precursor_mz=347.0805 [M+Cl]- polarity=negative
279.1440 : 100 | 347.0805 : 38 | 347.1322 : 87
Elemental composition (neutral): C12H17ClN6O2
Which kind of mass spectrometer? Orbitrap ID-X
Collision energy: NCE 15%
